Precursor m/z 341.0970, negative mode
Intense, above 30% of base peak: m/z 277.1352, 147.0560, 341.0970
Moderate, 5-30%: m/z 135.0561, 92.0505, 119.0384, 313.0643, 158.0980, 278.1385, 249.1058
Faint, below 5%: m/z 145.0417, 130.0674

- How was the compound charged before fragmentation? [M-H]-
- Write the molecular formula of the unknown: C18H18N2O3S
- Which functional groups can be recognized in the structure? amide; sulfonamide; benzene ring; piperidine
- Compound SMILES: N1(C(=O)c2ccc(S(N)(=O)=O)cc2)CC2CCC1c1ccccc12
- Instrument: Bruker timsTOF Pro 2
- Which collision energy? 40 eV
- CCS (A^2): 190.7
